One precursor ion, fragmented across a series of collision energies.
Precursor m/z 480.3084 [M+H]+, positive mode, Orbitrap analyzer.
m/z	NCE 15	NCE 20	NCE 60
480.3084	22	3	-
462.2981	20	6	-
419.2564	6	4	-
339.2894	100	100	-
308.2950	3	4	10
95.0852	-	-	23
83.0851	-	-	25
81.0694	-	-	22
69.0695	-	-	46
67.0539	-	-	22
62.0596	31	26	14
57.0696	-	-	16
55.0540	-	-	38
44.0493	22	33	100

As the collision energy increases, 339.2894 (C21H39O3+) gives way to 44.0493 (C2H6N+) as the dominant ion.
Question: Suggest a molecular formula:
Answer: C23H46NO7P
Question: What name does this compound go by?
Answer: LPE 18:1
Question: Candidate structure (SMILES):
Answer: CCCCCCCCC=CCCCCCCCC(=O)OCC(O)COP(=O)(O)OCCN
